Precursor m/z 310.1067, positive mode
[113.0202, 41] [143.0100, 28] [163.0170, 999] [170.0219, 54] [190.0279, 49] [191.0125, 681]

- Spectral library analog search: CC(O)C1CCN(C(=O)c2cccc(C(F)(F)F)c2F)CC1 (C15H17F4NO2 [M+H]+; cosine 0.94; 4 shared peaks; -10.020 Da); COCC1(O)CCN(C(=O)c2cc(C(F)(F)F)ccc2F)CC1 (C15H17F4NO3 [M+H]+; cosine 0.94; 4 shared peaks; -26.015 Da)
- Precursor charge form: [M+H]+
- Possible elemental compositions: C13H16ClN5O2 (+0.6 ppm), C13H15F4NO3 (+2.0 ppm), C9H14F3N7S (+3.5 ppm), C10H19F4NO3S (-8.9 ppm), C13H21ClFNO2S (+9.3 ppm); 48 CHNOPSFCl formulas within 10 ppm
- Neutral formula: C13H15F4NO3
- Fragment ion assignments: 190.0279 C8H4F4N+, 163.0170 C7H3F4+
- Structure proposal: CCC(CO)(CO)NC(=O)c1cc(C(F)(F)F)ccc1F
- Instrument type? Bruker timsTOF Pro 2
- CE: 60 eV
- CCS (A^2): 162.9
